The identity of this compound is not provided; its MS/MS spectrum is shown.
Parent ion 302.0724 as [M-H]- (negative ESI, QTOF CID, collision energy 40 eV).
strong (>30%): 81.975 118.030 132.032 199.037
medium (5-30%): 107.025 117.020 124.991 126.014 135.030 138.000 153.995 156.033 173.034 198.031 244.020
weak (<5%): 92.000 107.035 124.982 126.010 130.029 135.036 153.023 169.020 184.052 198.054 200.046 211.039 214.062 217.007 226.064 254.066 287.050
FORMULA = C13H13N5O2S
NAME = 4-[3-(4-methoxyphenyl)-1,2,4-oxadiazol-5-yl]-3-(methylsulfanyl)-1H-pyrazol-5-amine
SMILES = COc1ccc(-c2noc(-c3c(SC)n[nH]c3N)n2)cc1
